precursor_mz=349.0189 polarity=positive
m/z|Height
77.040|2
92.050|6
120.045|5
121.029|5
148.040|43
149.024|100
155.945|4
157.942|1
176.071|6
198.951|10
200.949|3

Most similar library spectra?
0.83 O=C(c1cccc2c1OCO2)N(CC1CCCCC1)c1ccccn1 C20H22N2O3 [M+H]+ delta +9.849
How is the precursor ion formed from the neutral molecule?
[M+H]+
Suggest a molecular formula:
C15H13BrN2O3
Which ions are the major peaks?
198.951 C6H4BrN2O+; 149.024 C8H5O3+; 148.040 C8H6NO2+
Signature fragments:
77.040 = phenyl
Which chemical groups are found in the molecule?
amide, benzene ring, pyridine, aryl bromide
2D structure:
CCN(C(=O)c1cccc2c1OCO2)c1ccc(Br)cn1
MS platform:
Bruker timsTOF Pro 2
CE:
40 eV
CCS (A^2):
169.4
